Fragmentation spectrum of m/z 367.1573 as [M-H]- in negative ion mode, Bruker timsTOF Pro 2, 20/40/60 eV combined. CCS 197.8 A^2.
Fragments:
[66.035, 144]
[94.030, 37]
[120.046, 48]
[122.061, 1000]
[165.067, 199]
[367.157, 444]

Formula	C20H21FN4O2
Smiles	Cc1c(C(C)NC(=O)c2onc3c2CCCC3)cnn1-c1ccc(F)cc1
